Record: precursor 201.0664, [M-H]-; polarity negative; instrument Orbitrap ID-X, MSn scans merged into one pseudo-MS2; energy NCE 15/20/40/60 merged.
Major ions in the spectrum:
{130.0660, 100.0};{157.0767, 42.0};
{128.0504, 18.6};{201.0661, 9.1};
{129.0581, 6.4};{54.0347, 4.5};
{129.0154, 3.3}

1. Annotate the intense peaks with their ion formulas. 157.0767 C10H9N2-, 128.0504 C9H6N-
2. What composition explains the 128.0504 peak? C9H6N-
3. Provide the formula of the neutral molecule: C11H10N2O2
4. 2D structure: O=C(O)Cc1cnn(-c2ccccc2)c1
